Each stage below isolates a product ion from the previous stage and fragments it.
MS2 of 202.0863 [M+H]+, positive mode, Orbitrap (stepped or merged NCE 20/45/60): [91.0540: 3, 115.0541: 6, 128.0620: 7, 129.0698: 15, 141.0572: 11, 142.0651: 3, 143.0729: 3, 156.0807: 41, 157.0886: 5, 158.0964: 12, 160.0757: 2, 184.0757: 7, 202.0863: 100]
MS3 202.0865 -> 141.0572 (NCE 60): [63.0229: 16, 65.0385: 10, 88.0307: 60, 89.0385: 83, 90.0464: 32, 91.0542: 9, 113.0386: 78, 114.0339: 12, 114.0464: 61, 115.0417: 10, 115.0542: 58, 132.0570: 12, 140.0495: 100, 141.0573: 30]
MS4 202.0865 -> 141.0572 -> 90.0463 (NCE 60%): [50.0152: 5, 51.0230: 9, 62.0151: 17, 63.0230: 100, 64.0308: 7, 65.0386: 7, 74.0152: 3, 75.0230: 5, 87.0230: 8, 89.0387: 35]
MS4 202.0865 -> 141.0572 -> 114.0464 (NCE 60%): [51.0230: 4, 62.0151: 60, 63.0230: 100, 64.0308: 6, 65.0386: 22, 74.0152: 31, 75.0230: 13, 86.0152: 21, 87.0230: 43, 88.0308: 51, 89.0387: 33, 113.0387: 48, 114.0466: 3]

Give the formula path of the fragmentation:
C12H12NO2+ -(C2H5O2)-> C10H7N+ -(C3HN)-> C7H6+
C12H12NO2+ -(C2H5O2)-> C10H7N+ -(CHN)-> C9H6+
What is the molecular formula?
C12H11NO2
Annotation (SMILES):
Cc1ccc2cc(C(=O)O)c(C)nc2c1
